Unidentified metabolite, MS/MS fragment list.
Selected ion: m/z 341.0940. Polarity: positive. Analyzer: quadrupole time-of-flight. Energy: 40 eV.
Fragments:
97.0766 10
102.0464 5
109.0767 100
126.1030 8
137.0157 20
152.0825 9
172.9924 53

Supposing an [M+H]+ ion, M works out to 341.0940 - 1.0073 = 340.0867 Da.
Mass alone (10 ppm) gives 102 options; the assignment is C15H18Cl2N4O, error +2.8 ppm, RDBE 8.
Here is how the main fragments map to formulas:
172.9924 C8H7Cl2+, loss of C7H12N4O
152.0825 C7H10N3O+, loss of C8H9Cl2N
137.0157 C8H6Cl+, loss of C7H13ClN4O
126.1030 C6H12N3+, loss of C9H7Cl2NO
109.0767 C6H9N2+, loss of C9H10Cl2N2O
102.0464 C8H6+, loss of C7H13Cl2N4O
97.0766 C5H9N2+, loss of C10H10Cl2N2O
Structure: CC(NC(=O)NCCc1ccnn1C)c1ccc(Cl)c(Cl)c1 (C15H18Cl2N4O).
